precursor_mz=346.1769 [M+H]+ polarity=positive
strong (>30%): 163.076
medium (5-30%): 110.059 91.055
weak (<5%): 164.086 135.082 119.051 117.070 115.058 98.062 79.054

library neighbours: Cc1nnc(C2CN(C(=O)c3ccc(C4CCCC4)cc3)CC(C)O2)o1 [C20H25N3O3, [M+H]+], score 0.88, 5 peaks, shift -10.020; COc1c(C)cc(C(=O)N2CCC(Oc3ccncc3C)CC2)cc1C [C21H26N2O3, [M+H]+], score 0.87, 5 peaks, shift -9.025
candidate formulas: C18H23N3O4 (+2.2 ppm), C12H25F2N3O6 (-4.4 ppm), C19H24FN3S (+6.2 ppm); 47 CHNOPSFCl formulas within 10 ppm
formula: C18H23N3O4
fragments: 163.076 C10H11O2+, 110.059 C6H8NO+, 91.055 C7H7+
smiles: O=C(NC(C)c1ccc2c(c1)OCCO2)N(C)Cc1c(C)noc1C
instrument: Bruker timsTOF Pro 2
collision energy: 40 eV
ccs: 180.9
